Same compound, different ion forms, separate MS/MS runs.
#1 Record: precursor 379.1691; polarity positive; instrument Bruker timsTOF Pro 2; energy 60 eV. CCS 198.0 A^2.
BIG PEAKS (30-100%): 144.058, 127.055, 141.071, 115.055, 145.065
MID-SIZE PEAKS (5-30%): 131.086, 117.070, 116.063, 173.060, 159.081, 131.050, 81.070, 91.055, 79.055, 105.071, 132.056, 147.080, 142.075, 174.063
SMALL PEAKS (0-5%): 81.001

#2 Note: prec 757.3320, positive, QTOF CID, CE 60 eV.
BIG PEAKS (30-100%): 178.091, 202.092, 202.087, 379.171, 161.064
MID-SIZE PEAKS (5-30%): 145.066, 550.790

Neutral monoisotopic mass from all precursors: 378.1618 from 379.1691 as [M+H]+, 378.1624 from 757.3320 as [2M+H]+.
{"formula": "C19H26N2O4S", "fragments": "from the [2M+H]+ precursor, 202.087 C12H12NO2+, 178.091 C7H16NO2S+, 161.064 C7H13O2S+, 145.066 C10H9O+", "smiles": "CS(=O)(=O)C1CCC(NC(=O)N2CC=C(c3ccc(O)cc3)CC2)CC1"}
